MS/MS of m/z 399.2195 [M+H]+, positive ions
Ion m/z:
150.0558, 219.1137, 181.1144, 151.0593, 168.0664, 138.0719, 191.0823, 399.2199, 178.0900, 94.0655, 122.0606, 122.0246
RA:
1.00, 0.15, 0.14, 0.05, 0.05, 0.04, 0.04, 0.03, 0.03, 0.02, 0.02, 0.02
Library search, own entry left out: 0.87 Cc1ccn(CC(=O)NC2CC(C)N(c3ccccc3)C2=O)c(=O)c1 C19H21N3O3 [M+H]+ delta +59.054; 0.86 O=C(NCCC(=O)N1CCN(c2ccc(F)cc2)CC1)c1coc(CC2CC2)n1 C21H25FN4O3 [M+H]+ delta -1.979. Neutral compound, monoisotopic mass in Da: 398.2118. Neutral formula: C22H27FN4O2. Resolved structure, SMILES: O=C(NC1(CN2CCN(c3ccc(F)cc3)CC2)CC1)c1coc(C2CCC2)n1. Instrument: Bruker timsTOF Pro 2. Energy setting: 40 eV. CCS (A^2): 206.7.
